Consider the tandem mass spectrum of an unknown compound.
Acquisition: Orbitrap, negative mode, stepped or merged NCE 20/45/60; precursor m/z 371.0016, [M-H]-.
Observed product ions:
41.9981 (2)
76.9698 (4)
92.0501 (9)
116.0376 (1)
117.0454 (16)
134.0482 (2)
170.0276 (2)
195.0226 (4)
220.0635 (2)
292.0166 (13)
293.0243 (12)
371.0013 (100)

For [M-H]- the neutral molecule weighs 371.0016 + 1.0073 = 372.0089.
Tolerance 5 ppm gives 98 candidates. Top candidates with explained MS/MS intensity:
C10H8ClF3N4O6 +1.2 ppm, 71%
C13H10ClFN4O4S -1.8 ppm, 78%
C15H14Cl2N2O3S -3.6 ppm, 100%
Peak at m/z 220.0635: consistent with C14H8N2O- from C15H14Cl2N2O3S, impossible for C13H10ClFN4O4S.
Top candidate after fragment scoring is C15H14Cl2N2O3S at -3.6 ppm with RDBE 9.
My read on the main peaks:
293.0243 C14H11Cl2N2O-, loss of CH2O2S
292.0166 C14H10Cl2N2O-, loss of CH3O2S
195.0226 C8H7N2O2S-, loss of C7H6Cl2O
117.0454 C7H5N2-, loss of C8H8Cl2O3S
92.0501 C6H6N-, loss of C9H7Cl2NO3S
76.9698 CHO2S-, loss of C14H12Cl2N2O
Structural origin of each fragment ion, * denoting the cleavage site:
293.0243 *Nc1ccc(C(=O)NCc2ccc(Cl)cc2Cl)cc1
292.0166 *Nc1ccc(C(=O)NCc2ccc(Cl)cc2Cl)cc1
92.0501 *Nc1ccc(*)cc1
76.9698 *S(C)(=O)=O
ID: CS(=O)(=O)Nc1ccc(C(=O)NCc2ccc(Cl)cc2Cl)cc1  FORMULA: C15H14Cl2N2O3S
So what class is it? Benzenoids > Benzene and substituted derivatives > Benzoic acids and derivatives
